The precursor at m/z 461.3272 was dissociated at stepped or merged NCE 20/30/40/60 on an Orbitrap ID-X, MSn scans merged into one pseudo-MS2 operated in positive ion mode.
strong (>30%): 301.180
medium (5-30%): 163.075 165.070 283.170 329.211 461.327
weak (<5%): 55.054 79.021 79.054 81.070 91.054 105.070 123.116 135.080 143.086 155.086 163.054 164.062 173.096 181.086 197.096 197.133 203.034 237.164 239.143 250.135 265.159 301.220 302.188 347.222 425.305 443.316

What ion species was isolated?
[M+H-H2O]+
Mass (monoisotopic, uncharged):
478.3294
Which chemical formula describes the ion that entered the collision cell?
C28H45O5+
Write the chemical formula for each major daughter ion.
329.211 C21H29O3+, 301.180 C19H25O3+, 283.170 C19H23O2+, 165.070 C13H9+, 163.075 C10H11O2+
Determine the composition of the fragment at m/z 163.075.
C10H11O2+
Going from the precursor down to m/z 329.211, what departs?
C7H16O2
Which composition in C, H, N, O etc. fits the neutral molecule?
C28H46O6
Q: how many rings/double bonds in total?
6
What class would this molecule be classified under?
Steroids and steroid derivatives / Bile acids, alcohols and derivatives
Substructure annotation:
ketone; alcohol; steroid-type tetracycle
Predicted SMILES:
C1=C2C(CCC3(C)C(C(C)(O)C(O)CC(C)C(C)C)CCC23O)C2(C)CC(O)C(O)CC2C1=O
Natural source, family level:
Polyporaceae
